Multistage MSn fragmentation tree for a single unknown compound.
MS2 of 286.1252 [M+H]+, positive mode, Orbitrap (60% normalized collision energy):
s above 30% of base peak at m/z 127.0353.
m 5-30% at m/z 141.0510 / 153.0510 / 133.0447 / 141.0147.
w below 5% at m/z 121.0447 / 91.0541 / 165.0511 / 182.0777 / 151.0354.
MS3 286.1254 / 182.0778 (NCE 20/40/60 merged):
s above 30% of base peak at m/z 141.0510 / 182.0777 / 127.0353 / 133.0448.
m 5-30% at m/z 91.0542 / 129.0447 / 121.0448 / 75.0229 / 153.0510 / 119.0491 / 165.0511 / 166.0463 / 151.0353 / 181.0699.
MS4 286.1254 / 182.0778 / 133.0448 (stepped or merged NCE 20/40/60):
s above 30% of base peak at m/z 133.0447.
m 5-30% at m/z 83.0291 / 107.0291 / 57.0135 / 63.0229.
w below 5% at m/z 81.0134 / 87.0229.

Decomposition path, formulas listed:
C14H18F2NO3+, minus C4H8O3 gives C10H10F2N+, minus CH4FN gives C9H6F+
1. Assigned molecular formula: C14H17F2NO3
2. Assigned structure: CCOC(=O)CNC1CCOC1c1ccc(F)c(F)c1
